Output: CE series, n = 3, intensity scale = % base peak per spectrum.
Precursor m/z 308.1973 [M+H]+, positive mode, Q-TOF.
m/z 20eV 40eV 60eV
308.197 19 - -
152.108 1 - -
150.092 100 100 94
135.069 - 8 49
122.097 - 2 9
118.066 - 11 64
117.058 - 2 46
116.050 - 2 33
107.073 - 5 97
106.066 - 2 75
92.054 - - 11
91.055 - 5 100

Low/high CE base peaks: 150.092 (C9H12NO+) / 91.055 (C7H7+).
fragments	150.092 C9H12NO+; 135.069 C8H9NO+; 118.066 C8H8N+; 117.058 C8H7N+; 116.050 C8H6N+; 107.073 C7H9N+; 106.066 C7H8N+; 91.055 C7H7+
formula	C16H25N3O3
name	4-[(6-methoxy-2,4-dimethylpyridin-3-yl)methyl]-1-(2-methoxyethyl)piperazin-2-one
smiles	COCCN1CCN(Cc2c(C)cc(OC)nc2C)CC1=O
